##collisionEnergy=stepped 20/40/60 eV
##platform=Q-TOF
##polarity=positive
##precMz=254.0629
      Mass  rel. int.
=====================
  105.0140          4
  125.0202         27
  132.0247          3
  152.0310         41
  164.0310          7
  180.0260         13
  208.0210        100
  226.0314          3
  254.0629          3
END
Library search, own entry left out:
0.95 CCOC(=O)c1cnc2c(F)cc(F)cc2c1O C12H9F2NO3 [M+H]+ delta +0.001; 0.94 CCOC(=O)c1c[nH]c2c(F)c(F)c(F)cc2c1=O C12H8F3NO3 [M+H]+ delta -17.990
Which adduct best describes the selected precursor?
[M+H]+
Give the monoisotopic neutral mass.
253.0550
Write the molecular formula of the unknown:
C12H9F2NO3
Annotated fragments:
208.0210 C10H4F2NO2+, 180.0260 C9H4F2NO+, 164.0310 C9H4F2N+, 152.0310 C8H4F2N+, 132.0247 C8H3FN+
Output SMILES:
c1cc2c(O)c(C(=O)OCC)cnc2c(F)c1F
Best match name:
ethyl 7,8-difluoro-4-hydroxyquinoline-3-carboxylate
